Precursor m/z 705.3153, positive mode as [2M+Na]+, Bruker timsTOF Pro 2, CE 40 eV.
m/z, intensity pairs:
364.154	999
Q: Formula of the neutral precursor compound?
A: C20H23NO4
